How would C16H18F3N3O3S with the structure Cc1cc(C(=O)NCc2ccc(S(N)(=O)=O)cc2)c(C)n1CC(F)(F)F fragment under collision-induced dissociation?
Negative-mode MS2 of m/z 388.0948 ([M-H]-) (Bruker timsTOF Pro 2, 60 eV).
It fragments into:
- STRONG (> 30 %): 136.057 [C8H7FN-] 116.051 [C8H6N-] 156.013 [C6H6NO2S-] 179.063 [C9H8FN2O-] 169.020
- MEDIUM (5–30 %): 119.062 [C7H7N2-] 79.981 [H2NO2S-] 92.051 [C6H6N-] 120.046 [C7H6NO-] 104.051 [C7H6N-] 78.974 [HNO2S-] 183.023 [C7H7N2O2S-]
Collision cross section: 178.2
